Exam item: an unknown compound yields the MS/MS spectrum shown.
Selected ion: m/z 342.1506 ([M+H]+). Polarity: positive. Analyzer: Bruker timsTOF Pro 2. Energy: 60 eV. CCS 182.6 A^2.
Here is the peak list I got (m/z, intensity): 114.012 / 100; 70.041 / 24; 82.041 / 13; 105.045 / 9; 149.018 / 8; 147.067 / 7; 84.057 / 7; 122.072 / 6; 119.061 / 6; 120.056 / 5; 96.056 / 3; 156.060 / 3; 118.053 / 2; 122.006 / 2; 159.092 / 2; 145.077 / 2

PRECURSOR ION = C16H20N7S+
FORMULA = C16H19N7S
GROUPS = thioether; pyridine
SMILES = C=CCn1c(SCc2ncnn2CCC)nnc1-c1cccnc1
NAME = 3-[4-(prop-2-en-1-yl)-5-{[(1-propyl-1H-1,2,4-triazol-5-yl)methyl]sulfanyl}-4H-1,2,4-triazol-3-yl]pyridine
